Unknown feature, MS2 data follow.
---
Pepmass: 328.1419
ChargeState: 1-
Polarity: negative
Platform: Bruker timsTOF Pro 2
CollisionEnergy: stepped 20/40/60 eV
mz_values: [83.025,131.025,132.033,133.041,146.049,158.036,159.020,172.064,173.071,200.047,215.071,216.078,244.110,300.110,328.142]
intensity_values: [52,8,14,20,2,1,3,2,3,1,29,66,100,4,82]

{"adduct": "[M-H]-", "formula": "C16H19N5O3", "smiles": "CCOc1nc2cc(C(=O)NC(C)(C)c3noc(C)n3)ccc2[nH]1"}
